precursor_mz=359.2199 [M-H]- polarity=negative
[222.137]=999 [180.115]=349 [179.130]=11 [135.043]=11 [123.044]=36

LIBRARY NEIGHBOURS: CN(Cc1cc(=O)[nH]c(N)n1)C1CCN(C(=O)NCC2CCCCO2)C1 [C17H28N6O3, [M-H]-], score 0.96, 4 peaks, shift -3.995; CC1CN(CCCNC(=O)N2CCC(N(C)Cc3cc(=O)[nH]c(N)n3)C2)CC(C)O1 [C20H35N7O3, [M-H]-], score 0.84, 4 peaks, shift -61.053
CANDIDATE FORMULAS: C18H28N6O2 (-0.5 ppm), C13H29ClN10 (+1.8 ppm), C17H32N2O6 (+3.2 ppm), C23H33FS (-4.2 ppm); 27 CHNOPSFCl formulas within 10 ppm
FORMULA: C18H28N6O2
FRAGMENTS: 222.137 C10H16N5O-, 180.115 C9H14N3O-
GROUPS: tertiary amine; urea; pyrrolidine; pyrimidine
SMILES: CN(Cc1cc(=O)[nH]c(N)n1)C1CCN(C(=O)NC(C2CC2)C2CC2)C1
INSTRUMENT: Bruker timsTOF Pro 2
COLLISION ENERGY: 40 eV
CCS: 187.5
